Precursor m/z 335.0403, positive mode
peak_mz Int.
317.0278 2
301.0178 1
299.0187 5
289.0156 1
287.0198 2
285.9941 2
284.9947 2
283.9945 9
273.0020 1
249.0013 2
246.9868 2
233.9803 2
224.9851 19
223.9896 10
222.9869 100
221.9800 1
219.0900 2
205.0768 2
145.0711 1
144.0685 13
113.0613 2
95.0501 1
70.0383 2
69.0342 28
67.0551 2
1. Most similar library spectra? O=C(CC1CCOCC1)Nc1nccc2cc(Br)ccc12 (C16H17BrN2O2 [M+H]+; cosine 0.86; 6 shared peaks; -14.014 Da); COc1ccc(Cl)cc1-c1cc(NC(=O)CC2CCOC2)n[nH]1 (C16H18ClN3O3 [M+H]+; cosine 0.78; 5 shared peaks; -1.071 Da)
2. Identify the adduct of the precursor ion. [M+H]+
3. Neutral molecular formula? C15H15BrN2O2
4. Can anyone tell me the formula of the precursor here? C15H16BrN2O2+
5. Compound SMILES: O=C(CC1CCOC1)Nc1ccc(Br)c2cccnc12
6. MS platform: Bruker timsTOF Pro 2
7. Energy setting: 40 eV
8. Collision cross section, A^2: 162.9
